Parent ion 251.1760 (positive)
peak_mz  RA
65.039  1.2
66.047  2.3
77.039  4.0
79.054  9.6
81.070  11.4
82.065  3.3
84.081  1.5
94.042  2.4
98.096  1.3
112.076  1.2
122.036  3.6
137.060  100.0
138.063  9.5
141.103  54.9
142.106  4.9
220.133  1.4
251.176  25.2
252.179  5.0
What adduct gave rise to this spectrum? [M+H]+
Exact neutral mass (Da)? 250.1681
Q: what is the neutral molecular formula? C14H22N2O2
Can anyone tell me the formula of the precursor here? C14H23N2O2+
Q: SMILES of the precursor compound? CCc1oc(C(=O)N2CCC(CNC)C2)cc1C
MS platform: Bruker timsTOF Pro 2
Energy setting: stepped 20/40/60 eV
CCS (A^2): 162.9
